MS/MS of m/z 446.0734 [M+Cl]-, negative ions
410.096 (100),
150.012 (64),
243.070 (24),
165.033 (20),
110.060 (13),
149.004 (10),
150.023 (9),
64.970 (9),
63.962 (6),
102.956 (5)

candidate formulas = C17H22F4NO2PS (-1.2 ppm), C16H21N5O4S2 (+1.2 ppm), C14H23F5NO3PS (-4.0 ppm), C23H22ClNO2S (-4.8 ppm); 105 CHNOPSFCl formulas within 5 ppm
formula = C16H21N5O4S2
smiles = O=C(Nc1cccc2nsnc12)C1CCN(S(=O)(=O)N2CCOCC2)CC1
name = N-(2,1,3-BENZOTHIADIAZOL-4-YL)-1-(MORPHOLINE-4-SULFONYL)PIPERIDINE-4-CARBOXAMIDE
instrument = Orbitrap ID-X
collision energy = stepped or merged NCE 15/20/60
